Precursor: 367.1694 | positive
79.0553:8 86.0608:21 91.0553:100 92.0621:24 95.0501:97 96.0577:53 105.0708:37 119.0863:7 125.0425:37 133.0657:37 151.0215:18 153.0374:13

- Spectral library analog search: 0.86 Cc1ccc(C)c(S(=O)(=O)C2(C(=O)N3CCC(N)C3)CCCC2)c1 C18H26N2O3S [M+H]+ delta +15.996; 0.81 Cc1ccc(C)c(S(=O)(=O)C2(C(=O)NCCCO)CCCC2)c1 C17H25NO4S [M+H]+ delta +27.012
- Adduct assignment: [M+H]+
- Which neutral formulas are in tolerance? C18H26N2O4S (+2.2 ppm), C12H26ClF3N4O3 (-6.6 ppm), C14H28ClN4O3P (+9.2 ppm); 76 CHNOPSFCl formulas within 10 ppm
- Empirical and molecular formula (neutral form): C18H26N2O4S
- Annotated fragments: 153.0374 C8H9OS+, 151.0215 C8H7OS+, 125.0425 C7H9S+, 105.0708 C8H9+, 96.0577 C6H8O+, 95.0501 C6H7O+, 91.0553 C7H7+, 86.0608 C4H8NO+
- Candidate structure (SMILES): CNC(=O)CCNC(=O)C1(S(=O)(=O)c2cc(C)ccc2C)CCCC1
- MS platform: Bruker timsTOF Pro 2
- CE: 60 eV
- Collision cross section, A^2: 186.9
